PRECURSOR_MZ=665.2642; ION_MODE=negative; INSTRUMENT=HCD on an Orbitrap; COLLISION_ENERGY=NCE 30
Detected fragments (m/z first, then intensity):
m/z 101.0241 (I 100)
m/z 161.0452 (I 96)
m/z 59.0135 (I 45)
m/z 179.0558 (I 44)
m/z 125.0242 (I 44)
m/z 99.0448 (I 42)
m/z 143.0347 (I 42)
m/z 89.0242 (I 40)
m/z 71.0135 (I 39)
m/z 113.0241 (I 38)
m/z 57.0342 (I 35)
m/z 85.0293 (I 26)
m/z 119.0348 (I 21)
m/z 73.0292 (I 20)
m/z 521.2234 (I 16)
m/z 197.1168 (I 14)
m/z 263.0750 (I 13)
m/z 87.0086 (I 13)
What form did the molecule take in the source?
[M-H]-
Neutral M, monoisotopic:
666.2735
What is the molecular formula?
C29H46O17
Which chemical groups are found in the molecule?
carboxylic acid, ester, alcohol, methoxy, glycoside
Candidate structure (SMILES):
C=CC(C)(CCC=C(C)C(=O)OC)OC1OC(COC(=O)CC(C)(O)CC(=O)O)C(OC2OC(CO)C(O)C(O)C2O)C(O)C1O
